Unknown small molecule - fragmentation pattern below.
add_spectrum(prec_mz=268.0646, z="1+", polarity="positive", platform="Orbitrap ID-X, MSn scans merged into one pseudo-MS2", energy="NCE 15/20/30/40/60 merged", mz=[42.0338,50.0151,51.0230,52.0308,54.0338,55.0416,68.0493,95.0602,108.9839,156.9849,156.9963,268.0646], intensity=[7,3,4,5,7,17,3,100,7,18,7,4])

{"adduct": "[M+H]+", "neutral_mass": "267.0575", "precursor_ion": "C12H12ClFN3O+", "fragments": "156.9849 C7H3ClFO+, 108.9839 C6H2Cl+, 95.0602 C5H7N2+, 42.0338 C2H4N+", "formula": "C12H11ClFN3O", "rdbe": "8", "groups": "amide, benzene ring, pyrazole, aryl fluoride, aryl chloride", "smiles": "Fc1ccc(C(=O)NCc2ccn(C)n2)c(Cl)c1"}
